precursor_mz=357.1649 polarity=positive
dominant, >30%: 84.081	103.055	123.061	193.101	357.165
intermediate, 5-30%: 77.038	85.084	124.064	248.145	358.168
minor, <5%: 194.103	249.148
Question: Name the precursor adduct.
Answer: [M+H]+
Question: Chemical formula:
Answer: C17H25FN2O3S
Question: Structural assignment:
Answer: c1cc(F)ccc1C(C)CC(=O)N1CCC(N(C)S(C)(=O)=O)CC1
Question: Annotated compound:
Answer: N-{1-[3-(4-fluorophenyl)butanoyl]piperidin-4-yl}-N-methylmethanesulfonamide
Question: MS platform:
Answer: Bruker timsTOF Pro 2
Question: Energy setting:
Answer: stepped 20/40/60 eV
Question: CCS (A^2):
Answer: 180.9
